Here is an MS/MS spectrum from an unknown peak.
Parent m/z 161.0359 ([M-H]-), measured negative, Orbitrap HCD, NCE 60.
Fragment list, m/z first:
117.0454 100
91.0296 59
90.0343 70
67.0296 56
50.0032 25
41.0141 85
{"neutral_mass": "162.0429", "formula": "C8H6N2O2", "smiles": "O=C(O)c1ccc2cncn2c1", "name": "Imidazo[1,5-a]pyridine-6-carboxylic acid"}
